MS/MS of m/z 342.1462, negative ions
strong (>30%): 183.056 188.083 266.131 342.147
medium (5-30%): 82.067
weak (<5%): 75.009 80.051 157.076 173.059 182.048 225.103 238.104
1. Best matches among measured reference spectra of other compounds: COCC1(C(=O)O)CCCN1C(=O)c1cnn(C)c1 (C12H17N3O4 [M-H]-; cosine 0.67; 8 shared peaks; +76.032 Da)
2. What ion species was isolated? [M-H]-
3. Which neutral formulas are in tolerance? C18H21N3O4 (+0.8 ppm), C21H20F3N (-3.8 ppm), C14H27ClFNO5 (-7.9 ppm); 52 CHNOPSFCl formulas within 10 ppm
4. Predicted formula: C18H21N3O4
5. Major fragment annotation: 266.131 C16H16N3O-, 188.083 C10H10N3O-, 183.056 C11H7N2O-, 82.067 C5H8N-
6. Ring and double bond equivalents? 10
7. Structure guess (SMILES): COCC1(C(=O)O)CCCN1C(=O)c1cnn(C)c1-c1ccccc1
8. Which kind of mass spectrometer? Bruker timsTOF Pro 2
9. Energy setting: 20 eV
10. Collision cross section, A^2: 181.3
